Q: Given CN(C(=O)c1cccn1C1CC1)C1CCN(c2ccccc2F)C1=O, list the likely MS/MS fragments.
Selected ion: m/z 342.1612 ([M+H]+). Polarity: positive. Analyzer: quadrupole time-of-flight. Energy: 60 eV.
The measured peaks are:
77.0391 29 / 78.0344 9 / 79.0548 39 / 80.0503 4 / 92.0501 5 / 106.0656 100 / 134.0607 13
CCS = 178.8
